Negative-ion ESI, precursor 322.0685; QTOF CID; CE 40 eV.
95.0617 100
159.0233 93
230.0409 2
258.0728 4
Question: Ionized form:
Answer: [M-H]-
Question: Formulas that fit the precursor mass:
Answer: C11H15F2N3O4S (+2.0 ppm), C14H12ClF2N5 (+2.6 ppm), C14H14F5NS (-2.9 ppm), C9H17F3NO6P (+3.8 ppm), C13H16ClF2NO4 (+6.8 ppm); 75 CHNOPSFCl formulas within 10 ppm
Question: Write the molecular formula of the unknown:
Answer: C11H15F2N3O4S
Question: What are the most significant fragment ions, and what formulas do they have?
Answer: 159.0233 C5H7N2O2S-, 95.0617 C5H7N2-
Question: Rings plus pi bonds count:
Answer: 5
Question: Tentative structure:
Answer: O=S(=O)(c1cnn(CC)c1)N1CCC(C(=O)O)C(F)(F)C1
